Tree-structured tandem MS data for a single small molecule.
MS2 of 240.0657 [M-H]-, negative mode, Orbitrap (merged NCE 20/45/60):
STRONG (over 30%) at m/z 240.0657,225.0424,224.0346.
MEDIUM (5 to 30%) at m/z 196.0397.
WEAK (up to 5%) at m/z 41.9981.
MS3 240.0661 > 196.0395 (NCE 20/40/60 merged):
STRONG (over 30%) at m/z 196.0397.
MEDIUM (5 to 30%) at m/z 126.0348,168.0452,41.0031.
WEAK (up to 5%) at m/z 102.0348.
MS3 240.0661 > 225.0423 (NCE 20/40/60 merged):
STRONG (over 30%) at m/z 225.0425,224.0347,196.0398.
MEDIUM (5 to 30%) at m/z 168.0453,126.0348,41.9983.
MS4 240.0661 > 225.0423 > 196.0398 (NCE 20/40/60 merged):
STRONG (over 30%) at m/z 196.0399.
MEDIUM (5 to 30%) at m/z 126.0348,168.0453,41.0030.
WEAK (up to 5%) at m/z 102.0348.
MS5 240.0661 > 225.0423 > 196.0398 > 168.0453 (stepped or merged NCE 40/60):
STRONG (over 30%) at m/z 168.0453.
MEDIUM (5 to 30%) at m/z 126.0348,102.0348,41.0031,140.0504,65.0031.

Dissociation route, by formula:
C14H10NO3- -(C2H4O)-> C12H6NO2-
C14H10NO3- -(CH3)-> C13H7NO3- -(CHO)-> C12H6NO2- -(CO)-> C11H6NO-
1. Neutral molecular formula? C14H11NO3
2. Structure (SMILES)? CC1(C)C(=O)NC2=C1C(=O)C(=O)c1ccccc12
